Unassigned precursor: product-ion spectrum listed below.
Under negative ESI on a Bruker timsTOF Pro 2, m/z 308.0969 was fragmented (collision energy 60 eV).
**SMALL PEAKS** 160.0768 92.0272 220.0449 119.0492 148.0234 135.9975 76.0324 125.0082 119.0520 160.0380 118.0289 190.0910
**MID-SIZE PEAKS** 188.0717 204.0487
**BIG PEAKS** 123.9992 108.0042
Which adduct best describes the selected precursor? [M-H]-. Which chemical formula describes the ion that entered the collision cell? C15H18NO4S-. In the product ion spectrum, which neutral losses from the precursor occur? C4H8O2 (C4H8O2) to 220.0449. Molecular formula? C15H19NO4S. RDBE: 7. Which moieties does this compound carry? carboxylic acid, amide, benzene ring, pyrrolidine. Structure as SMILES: CC(C)S(=O)c1ccc(C(=O)N2CCCC2C(=O)O)cc1.
